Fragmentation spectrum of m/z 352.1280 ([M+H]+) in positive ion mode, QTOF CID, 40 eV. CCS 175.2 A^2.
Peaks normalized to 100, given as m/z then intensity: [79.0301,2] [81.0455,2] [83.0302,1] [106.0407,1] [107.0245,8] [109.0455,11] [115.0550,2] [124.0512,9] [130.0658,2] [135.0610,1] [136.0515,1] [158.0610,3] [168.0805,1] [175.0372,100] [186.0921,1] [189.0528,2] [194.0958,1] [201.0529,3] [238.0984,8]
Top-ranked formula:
C17H16F3N3O2
Functional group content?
amide, benzene ring, trifluoromethyl
Annotation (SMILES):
O=C(NCC1(c2cccc(OC(F)(F)F)c2)CCC1)c1cccnn1
